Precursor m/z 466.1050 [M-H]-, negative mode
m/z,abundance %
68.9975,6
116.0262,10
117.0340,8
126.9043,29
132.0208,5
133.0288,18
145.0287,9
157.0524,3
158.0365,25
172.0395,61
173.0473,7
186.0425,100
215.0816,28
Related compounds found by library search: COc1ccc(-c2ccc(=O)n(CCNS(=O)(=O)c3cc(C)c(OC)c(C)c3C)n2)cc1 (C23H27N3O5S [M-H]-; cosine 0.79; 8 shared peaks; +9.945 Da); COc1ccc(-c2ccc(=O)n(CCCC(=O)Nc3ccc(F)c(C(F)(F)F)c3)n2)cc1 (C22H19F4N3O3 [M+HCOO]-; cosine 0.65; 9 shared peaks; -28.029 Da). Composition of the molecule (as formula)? C21H20F3N3O4S. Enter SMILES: CCOc1ccc(-c2ccc(=O)n(CCNS(=O)(=O)c3ccccc3C(F)(F)F)n2)cc1. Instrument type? Orbitrap ID-X. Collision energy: NCE 60%.
